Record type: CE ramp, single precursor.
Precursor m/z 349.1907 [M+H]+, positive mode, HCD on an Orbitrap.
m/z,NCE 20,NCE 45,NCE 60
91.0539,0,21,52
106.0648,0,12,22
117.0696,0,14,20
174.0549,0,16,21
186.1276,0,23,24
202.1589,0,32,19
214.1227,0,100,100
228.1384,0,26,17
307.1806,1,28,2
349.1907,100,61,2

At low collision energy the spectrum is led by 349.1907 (C22H25N2O2+); at high energy, 214.1227 (C14H16NO+) takes over.
Fragments	307.1806 C20H23N2O+, 228.1384 C15H18NO+, 214.1227 C14H16NO+, 202.1589 C14H20N+, 186.1276 C13H16N+, 174.0549 C10H8NO2+, 117.0696 C9H9+, 106.0648 C7H8N+
Formula	C22H24N2O2
Smiles	O=C1CC(N2CCC(Cc3ccccc3)CC2)C(=O)N1c1ccccc1
Name	3-(4-benzylpiperidin-1-yl)-1-phenylpyrrolidine-2,5-dione
